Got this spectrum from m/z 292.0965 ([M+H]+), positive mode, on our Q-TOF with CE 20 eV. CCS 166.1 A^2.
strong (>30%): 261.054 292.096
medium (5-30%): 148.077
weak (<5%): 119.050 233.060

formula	C13H14ClN5O
name	3-{[(6-amino-5-chloropyrimidin-4-yl)amino]methyl}-N-methylbenzamide
smiles	CNC(=O)c1cccc(CNc2ncnc(N)c2Cl)c1
